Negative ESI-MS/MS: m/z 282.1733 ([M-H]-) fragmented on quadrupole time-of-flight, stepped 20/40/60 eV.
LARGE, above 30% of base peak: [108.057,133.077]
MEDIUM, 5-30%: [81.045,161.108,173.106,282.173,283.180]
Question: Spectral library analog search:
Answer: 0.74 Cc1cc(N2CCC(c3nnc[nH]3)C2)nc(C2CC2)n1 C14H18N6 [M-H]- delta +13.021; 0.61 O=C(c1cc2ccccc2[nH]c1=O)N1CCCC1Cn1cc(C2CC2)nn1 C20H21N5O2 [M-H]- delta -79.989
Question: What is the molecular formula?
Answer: C16H21N5
Question: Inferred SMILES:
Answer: C1CCC(c2nc3c([nH]2)CCCC3)N1c1cc(C)ncn1
